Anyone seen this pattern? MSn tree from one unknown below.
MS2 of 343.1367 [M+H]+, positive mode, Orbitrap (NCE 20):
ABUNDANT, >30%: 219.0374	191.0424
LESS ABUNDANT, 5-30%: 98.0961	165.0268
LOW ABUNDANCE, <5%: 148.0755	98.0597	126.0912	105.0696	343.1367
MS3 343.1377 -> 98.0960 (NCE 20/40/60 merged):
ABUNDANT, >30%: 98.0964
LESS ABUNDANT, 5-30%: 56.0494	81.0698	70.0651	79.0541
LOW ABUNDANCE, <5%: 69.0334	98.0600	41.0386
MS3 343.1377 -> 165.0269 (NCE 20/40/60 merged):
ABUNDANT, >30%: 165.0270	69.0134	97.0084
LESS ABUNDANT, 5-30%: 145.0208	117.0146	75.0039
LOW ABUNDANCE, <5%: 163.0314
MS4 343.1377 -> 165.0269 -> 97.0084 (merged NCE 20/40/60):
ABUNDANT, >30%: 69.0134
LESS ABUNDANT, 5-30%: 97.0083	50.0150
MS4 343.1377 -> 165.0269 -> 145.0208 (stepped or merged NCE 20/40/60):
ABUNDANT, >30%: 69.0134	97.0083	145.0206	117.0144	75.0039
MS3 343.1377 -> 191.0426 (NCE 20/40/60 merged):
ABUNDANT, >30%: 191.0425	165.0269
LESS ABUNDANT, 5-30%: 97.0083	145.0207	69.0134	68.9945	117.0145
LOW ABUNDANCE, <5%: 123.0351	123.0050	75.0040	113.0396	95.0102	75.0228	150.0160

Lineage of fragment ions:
C15H18F3N4O2+ -(C9H6F3N3O2)-> C6H12N+
C15H18F3N4O2+ -(C10H14N2O)-> C5H4F3N2O+ -(FH)-> C5H3F2N2O+
C15H18F3N4O2+ -(C8H12N2O)-> C7H6F3N2O+
formula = C15H17F3N4O2
smiles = CC(C(=O)NC1(C#N)CCCCC1)n1nc(C(F)(F)F)ccc1=O
